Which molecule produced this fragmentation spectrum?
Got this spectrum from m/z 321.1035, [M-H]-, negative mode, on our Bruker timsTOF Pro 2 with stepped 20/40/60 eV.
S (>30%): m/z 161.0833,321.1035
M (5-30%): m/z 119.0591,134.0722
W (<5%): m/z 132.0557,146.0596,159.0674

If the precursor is [M-H]-, then M = 321.1035 + 1.0073 = 322.1108 Da.
Formula: C14H18N4O3S, +2.5 ppm, RDBE 8 (one of 61 candidates at 10 ppm).
Consistent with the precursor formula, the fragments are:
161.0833 C8H9N4-, loss of C6H8O3S
134.0722 C7H8N3-, loss of C7H9NO3S
Each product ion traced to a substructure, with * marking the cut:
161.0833 *Nc1ncnc2[nH]c(C)c(C)c12
Record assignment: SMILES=Cc1[nH]c2ncnc(NC(=O)CC3CCS(=O)(=O)C3)c2c1C; formula=C14H18N4O3S
